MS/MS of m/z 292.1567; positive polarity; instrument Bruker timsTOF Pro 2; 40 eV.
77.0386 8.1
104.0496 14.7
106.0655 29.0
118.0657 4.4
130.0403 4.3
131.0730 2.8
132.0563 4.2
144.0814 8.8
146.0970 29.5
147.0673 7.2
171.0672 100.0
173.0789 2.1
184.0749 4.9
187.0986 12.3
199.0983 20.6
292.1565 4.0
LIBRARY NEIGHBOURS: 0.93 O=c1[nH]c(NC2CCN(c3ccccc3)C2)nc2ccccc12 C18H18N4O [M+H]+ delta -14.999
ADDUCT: [M+H]+
NEUTRAL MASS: 291.1484
FORMULA: C17H17N5
PRECURSOR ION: C17H18N5+
SMILES: c12nccnc1ccc(NC1CCN(c3ccccc3)C1)n2
